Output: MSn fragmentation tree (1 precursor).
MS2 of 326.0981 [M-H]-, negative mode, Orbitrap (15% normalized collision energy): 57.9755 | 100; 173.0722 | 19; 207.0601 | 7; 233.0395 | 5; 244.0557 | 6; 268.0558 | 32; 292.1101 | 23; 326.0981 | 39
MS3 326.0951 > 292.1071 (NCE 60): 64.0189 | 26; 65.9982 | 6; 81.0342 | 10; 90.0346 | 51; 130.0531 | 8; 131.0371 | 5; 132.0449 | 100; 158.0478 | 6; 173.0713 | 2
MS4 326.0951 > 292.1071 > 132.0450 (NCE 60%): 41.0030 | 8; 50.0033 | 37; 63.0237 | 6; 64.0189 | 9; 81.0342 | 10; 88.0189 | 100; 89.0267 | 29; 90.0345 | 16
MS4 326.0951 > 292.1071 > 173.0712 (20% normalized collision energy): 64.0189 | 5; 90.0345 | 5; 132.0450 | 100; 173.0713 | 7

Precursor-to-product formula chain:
C17H16N3O2S- -(H2S)-> C17H14N3O2- -(C7H5NO)-> C10H9N2O-
Question: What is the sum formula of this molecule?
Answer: C17H17N3O2S
Question: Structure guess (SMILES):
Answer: O=C(Nc1ccccc1)C1=C(C)NC(=S)NC1c1ccc(C)o1
Question: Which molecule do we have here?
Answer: 6-methyl-4-(5-methyl-2-furyl)-N-phenyl-2-thioxo-1,2,3,4-tetrahydro-5-pyrimidinecarboxamide
